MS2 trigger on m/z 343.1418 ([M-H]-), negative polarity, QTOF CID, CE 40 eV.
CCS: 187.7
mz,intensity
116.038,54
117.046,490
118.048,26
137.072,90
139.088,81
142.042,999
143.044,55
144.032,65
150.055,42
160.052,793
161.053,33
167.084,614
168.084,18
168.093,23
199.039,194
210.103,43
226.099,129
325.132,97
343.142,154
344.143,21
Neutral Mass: 344.1485
Precursor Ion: C17H19N4O4-
Fragments: 167.084 C8H11N2O2-, 160.052 C8H6N3O-, 142.042 C8H4N3-
Formula: C17H20N4O4
Rdbe: 10
Groups: ester; amide; methoxy; benzene ring; pyrazole
Smiles: COC(=O)CNC(=O)C1(NC(=O)c2ccc3[nH]ncc3c2)CCCC1
Name: methyl 2-{[1-(1H-indazole-5-amido)cyclopentyl]formamido}acetate
